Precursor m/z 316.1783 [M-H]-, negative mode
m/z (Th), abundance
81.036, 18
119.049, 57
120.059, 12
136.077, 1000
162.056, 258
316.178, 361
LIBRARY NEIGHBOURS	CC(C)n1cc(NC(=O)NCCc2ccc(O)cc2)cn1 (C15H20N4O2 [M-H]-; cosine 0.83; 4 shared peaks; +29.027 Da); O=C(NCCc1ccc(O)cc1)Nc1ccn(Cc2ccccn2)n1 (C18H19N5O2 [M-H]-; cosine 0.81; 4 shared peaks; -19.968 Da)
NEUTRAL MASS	317.1852
CANDIDATE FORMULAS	C16H23N5O2 (+1.3 ppm), C11H26F3N5S (-1.7 ppm), C13H24FN5O3 (-2.3 ppm); 15 CHNOPSFCl formulas within 10 ppm
FORMULA	C16H23N5O2
FRAGMENTS	162.056 C9H8NO2-; 136.077 C8H10NO-; 119.049 C8H7O-
SMILES	CC(NC(=O)Nc1ccn(CCN(C)C)n1)c1cccc(O)c1
INSTRUMENT	Bruker timsTOF Pro 2
COLLISION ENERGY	20 eV
CCS	196.8
